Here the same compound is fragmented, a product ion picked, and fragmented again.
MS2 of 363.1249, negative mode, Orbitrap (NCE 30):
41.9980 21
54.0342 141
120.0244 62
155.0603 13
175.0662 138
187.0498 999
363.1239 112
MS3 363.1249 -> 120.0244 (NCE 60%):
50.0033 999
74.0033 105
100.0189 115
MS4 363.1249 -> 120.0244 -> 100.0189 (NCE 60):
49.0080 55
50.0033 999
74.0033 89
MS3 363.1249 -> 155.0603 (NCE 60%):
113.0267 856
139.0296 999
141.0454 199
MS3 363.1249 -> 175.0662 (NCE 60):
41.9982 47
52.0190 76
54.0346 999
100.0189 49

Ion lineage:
C20H16FN4O2- -(C10H9FN2O2)-> C10H7N2-
ADDUCT	[M-H]-
FORMULA	C20H17FN4O2
SMILES	Cn1nc(-c2ccc(F)cc2)cc1C(=O)Nc1ccc2c(c1)C(=O)NCC2
